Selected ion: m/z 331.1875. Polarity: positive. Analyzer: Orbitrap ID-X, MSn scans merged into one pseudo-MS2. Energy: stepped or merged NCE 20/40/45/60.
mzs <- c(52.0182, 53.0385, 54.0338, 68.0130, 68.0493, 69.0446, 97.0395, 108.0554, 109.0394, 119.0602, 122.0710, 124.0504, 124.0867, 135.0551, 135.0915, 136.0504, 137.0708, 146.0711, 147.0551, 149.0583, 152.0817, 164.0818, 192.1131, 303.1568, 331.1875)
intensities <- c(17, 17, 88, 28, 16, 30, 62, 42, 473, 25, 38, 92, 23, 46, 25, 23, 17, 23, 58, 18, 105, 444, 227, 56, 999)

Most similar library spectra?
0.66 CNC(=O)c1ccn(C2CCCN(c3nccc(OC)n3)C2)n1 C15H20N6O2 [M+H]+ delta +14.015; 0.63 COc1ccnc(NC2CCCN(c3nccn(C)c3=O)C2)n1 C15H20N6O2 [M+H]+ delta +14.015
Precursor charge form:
[M+H]+
Identify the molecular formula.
C16H22N6O2
Fragment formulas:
192.1131 C10H14N3O+; 164.0818 C8H10N3O+; 152.0817 C7H10N3O+; 124.0504 C5H6N3O+; 109.0394 C5H5N2O+
Groups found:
amide; pyrrolidine; pyrazole
Assigned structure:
CCOc1nccnc1N1CCC(N(C)C(=O)c2ccnn2C)C1
What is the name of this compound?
N~5~-[1-(3-ETHOXY-2-PYRAZINYL)TETRAHYDRO-1H-PYRROL-3-YL]-N~5~,1-DIMETHYL-1H-PYRAZOLE-5-CARBOXAMIDE
